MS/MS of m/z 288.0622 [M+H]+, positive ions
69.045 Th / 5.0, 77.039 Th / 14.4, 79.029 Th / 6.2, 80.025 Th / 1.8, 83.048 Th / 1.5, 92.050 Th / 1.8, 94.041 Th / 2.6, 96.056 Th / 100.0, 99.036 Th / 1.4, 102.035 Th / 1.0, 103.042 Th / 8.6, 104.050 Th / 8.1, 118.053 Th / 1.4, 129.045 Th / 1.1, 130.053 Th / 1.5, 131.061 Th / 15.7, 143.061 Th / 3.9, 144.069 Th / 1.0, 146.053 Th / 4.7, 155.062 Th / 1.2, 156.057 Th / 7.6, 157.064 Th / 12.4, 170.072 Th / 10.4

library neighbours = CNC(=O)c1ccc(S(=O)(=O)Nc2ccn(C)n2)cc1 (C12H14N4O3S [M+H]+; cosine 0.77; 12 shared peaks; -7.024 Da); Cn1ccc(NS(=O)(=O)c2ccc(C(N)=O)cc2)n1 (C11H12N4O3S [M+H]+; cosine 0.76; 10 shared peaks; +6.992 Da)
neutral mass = 287.0540
formula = C11H11F2N3O2S
smiles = FC(F)Cn1ccc(NS(=O)(=O)c2ccccc2)n1
instrument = Bruker timsTOF Pro 2
collision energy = 60 eV
ccs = 157.8
